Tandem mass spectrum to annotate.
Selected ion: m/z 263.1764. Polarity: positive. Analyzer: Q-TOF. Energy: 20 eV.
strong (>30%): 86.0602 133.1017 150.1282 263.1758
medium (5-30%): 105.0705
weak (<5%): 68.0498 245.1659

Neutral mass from [M+H]+: 263.1764 - 1.0073 = 262.1691 Da.
Searched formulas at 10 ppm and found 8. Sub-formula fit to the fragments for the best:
C12H23FN2O3 -0.6 ppm, 35%
C8H22N8S +1.2 ppm, 1%
C15H22N2O2 +3.8 ppm, 100%
C12H26N2O2S -9.1 ppm, 34%
C8H19FN8O +9.7 ppm, 95%
Result: C15H22N2O2 explains the most MS/MS signal at +3.8 ppm, RDBE 6.
Fragment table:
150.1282 C10H16N+, loss of C5H7NO2
133.1017 C10H13+, loss of C5H10N2O2
105.0705 C8H9+, loss of C7H14N2O2
86.0602 C4H8NO+, loss of C11H15NO
Best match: Cc1ccccc1CC(C)NC(=O)C1CC(O)CN1 [C15H22N2O2]
